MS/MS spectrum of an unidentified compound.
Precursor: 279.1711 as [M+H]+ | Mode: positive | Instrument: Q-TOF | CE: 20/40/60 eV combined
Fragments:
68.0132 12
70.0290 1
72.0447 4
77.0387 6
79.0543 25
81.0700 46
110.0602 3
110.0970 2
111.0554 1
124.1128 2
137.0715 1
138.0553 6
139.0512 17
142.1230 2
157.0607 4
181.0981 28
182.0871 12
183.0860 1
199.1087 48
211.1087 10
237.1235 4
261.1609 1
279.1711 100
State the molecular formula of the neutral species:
C15H22N2O3
Functional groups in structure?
amide, morpholine
Structure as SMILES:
CC(C)c1cc(C(=O)N2CCOC3(CCCC3)C2)on1
